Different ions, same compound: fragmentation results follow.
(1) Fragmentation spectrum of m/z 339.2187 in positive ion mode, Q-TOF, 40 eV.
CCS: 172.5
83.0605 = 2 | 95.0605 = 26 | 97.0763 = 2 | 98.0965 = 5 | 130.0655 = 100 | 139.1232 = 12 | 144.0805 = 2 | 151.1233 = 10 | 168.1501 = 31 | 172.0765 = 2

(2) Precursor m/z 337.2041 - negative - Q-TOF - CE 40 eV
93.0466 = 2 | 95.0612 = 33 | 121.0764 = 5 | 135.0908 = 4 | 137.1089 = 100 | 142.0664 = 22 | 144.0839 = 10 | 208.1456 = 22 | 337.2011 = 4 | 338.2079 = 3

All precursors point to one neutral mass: 338.2114 from 339.2187 as [M+H]+; 338.2114 from 337.2041 as [M-H]-.
Question: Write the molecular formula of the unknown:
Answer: C20H26N4O
Question: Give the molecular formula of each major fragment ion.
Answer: from the [M-H]- precursor, 208.1456 C11H18N3O-, 144.0839 C10H10N-, 142.0664 C10H8N-, 137.1089 C8H13N2-, 95.0612 C5H7N2-
Question: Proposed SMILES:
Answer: CC(C)C(CNC(=O)CCc1c[nH]c2ccccc12)c1ccnn1C
Question: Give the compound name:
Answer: 3-(1H-indol-3-yl)-N-[3-methyl-2-(1-methyl-1H-pyrazol-5-yl)butyl]propanamide
